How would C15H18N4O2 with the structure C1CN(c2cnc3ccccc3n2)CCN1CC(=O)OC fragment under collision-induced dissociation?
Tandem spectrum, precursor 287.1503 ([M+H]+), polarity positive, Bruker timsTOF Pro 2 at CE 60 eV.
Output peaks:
75.023 (8)
76.018 (4)
77.039 (3)
92.049 (5)
102.034 (93)
104.050 (5)
118.065 (8)
119.061 (4)
129.045 (100)
130.040 (11)
131.061 (8)
143.060 (6)
145.076 (25)
170.072 (6)
172.088 (17)
198.102 (4)
